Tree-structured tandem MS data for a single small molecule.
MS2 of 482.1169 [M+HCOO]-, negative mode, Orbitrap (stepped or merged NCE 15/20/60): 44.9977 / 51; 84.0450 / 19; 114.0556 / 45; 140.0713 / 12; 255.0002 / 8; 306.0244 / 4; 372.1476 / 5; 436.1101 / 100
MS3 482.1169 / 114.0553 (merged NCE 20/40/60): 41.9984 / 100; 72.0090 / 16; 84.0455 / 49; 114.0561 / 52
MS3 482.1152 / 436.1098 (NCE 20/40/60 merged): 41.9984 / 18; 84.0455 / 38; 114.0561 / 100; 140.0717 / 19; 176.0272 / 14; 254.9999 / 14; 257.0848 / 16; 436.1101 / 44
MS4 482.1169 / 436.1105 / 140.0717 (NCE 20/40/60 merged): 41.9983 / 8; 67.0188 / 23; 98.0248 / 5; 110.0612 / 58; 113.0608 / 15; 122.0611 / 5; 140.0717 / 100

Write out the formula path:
C21H25ClN3O6S-, minus C16H17ClN2O4S gives C5H8NO2-
C21H25ClN3O6S-, minus CH2O2 gives C20H23ClN3O4S-, minus C13H13ClN2O2S gives C7H10NO2-
{"formula": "C20H24ClN3O4S", "smiles": "CC1=C(c2cccc(Cl)c2)S(=O)(=O)N=C1N1CCC(NC(=O)C2CCCO2)CC1", "name": "N-{1-[5-(3-CHLOROPHENYL)-4-METHYL-1,1-DIOXIDO-3-ISOTHIAZOLYL]-4-PIPERIDINYL}TETRAHYDRO-2-FURANCARBOXAMIDE"}
